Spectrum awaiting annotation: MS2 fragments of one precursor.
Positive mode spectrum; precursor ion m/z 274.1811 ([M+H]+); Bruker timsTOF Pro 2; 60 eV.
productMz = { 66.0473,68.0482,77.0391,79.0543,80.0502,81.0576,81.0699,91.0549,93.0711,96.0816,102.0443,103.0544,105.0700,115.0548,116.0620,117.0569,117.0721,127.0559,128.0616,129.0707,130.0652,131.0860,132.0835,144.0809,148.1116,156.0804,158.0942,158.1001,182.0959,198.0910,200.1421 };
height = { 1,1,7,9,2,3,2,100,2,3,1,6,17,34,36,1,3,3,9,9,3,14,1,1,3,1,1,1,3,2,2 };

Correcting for [M+H]+, the parent compound comes out at 274.1811 - 1.0073 = 273.1738 Da.
My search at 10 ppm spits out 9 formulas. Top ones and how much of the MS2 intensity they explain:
C17H23NO2 +3.5 ppm, 95%
C10H20FN7O +9.1 ppm, 77%
C12H21F2N5 -9.8 ppm, 71%
Fragment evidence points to C17H23NO2; deviation +3.5 ppm, 7 rings plus double bonds.
Assign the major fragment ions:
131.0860 C10H11+, loss of C7H13NO2
129.0707 C10H9+, loss of C7H15NO2
128.0616 C10H8+, loss of C7H16NO2
116.0620 C9H8+, loss of C8H16NO2
115.0548 C9H7+, loss of C8H17NO2
105.0700 C8H9+, loss of C9H15NO2
91.0549 C7H7+, loss of C10H17NO2
79.0543 C6H7+, loss of C11H17NO2
77.0391 C6H5+, loss of C11H19NO2; phenyl
Bond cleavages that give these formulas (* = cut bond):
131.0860 *C1(c2ccccc2C)CC1
129.0707 *C1(c2ccccc2C)CC1
116.0620 *c1ccccc1C1(*)CC1
115.0548 *c1ccccc1C1(*)CC1
Verdict: c1ccc(C2(C(=O)N3CC(C)C(CO)C3)CC2)c(C)c1 (formula C17H23NO2).
